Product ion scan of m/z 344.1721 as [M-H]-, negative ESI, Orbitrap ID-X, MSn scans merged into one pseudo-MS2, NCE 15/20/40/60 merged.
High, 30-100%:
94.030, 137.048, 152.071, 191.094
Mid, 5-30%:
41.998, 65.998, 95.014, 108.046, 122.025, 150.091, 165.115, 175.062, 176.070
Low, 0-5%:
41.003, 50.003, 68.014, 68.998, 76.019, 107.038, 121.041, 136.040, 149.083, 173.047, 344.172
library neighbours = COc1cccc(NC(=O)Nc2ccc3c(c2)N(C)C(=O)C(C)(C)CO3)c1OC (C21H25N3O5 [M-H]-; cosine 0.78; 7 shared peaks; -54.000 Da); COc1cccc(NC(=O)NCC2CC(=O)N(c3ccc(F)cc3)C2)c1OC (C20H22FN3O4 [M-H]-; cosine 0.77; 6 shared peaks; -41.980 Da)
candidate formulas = C11H24N9O2P (+0.9 ppm), C13H28FNO8 (-1.5 ppm), C17H23N5O3 (-2.1 ppm), C16H31Cl2F2N (-2.3 ppm), C10H29ClN7O2P (-4.4 ppm); 20 CHNOPSFCl formulas within 5 ppm
formula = C17H23N5O3
fragments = 191.094 C9H11N4O-, 176.070 C8H8N4O-, 175.062 C8H7N4O-, 165.115 C8H13N4-, 152.071 C8H10NO2-, 150.091 C7H10N4-, 137.048 C7H7NO2-, 41.998 CNO-
smiles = COc1cc(NC(=O)Nc2c(C)nc(N(C)C)nc2C)cc(OC)c1
